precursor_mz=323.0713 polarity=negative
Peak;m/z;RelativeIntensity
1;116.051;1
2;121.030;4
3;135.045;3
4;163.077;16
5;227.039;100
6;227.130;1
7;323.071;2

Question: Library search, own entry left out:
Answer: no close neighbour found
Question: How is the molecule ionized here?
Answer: [M-H]-
Question: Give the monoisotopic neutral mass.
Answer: 324.0780
Question: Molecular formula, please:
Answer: C14H16N2O5S
Question: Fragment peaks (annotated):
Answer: 227.039 C10H11O4S-; 163.077 C10H11O2-; 121.030 C7H5O2-
Question: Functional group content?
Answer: carboxylic acid; sulfonamide; benzene ring
Question: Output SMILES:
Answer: O=C(O)c1ccc(C(C)C)c(S(=O)(=O)Nc2cnoc2C)c1
Question: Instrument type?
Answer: Bruker timsTOF Pro 2
Question: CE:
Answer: 20/40/60 eV combined
Question: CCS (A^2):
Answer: 170.1
